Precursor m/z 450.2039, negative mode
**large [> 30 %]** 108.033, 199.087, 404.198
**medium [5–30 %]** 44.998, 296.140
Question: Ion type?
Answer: [M+HCOO]-
Question: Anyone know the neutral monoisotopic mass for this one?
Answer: 405.2052
Question: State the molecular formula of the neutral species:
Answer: C24H27N3O3
Question: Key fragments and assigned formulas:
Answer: 404.198 C24H26N3O3-, 296.140 C17H18N3O2-, 199.087 C12H11N2O-, 108.033 C5H4N2O-
Question: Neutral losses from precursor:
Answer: CH2O2 (formic acid from the adduct) to 404.198
Question: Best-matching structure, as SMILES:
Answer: CC(C)(COCc1ccccc1)NC(=O)Nc1ccc(=O)n(Cc2ccccc2)c1
Question: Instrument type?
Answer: Orbitrap ID-X, MSn scans merged into one pseudo-MS2
Question: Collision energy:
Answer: stepped or merged NCE 15/20/40/60
